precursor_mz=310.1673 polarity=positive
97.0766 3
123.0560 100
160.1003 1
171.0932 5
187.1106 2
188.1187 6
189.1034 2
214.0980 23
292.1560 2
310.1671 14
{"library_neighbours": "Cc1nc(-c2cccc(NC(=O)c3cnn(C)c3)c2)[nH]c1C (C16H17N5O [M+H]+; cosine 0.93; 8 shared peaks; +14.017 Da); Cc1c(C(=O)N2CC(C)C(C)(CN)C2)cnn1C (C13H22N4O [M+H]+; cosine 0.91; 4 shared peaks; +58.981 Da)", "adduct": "[M+H]+", "neutral_mass": "309.1590", "formula": "C17H19N5O", "fragments": "214.0980 C12H12N3O+; 188.1187 C11H14N3+; 123.0560 C6H7N2O+", "smiles": "c1(C(=O)Nc2cccc(-c3nc(C)c(C)[nH]3)c2)cn(C)nc1C", "instrument": "Bruker timsTOF Pro 2", "collision_energy": "40 eV"}
